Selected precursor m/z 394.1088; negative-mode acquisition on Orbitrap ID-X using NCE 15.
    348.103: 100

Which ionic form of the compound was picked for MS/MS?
[M+HCOO]-
What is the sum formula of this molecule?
C16H17ClFN5O
Identify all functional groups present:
benzene ring; pyrazole; pyrimidine; aryl fluoride; aryl chloride
Report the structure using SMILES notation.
CC(C)C(Nc1nc2c(cnn2C)c(=O)[nH]1)c1ccc(Cl)cc1F
